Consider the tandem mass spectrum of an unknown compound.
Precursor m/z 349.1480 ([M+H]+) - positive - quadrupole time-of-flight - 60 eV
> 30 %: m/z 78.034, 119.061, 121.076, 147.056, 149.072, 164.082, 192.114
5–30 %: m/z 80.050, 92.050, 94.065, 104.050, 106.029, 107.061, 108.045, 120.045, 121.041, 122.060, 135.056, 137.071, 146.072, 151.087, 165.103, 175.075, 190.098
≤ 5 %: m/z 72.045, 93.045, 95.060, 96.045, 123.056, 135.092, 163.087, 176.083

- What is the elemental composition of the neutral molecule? C17H18F2N4O2
- SMILES: CCNC(=O)c1ccc(N(C)CC(=O)Nc2cc(F)cc(F)c2)nc1
